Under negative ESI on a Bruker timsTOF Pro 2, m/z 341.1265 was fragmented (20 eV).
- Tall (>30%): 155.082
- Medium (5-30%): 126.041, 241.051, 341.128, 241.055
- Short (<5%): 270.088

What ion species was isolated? [M-H]-. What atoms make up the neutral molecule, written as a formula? C16H23ClN2O4. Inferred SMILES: CCNC(=O)CN(CC)C(=O)c1cc(Cl)c(OCC)c(OC)c1.
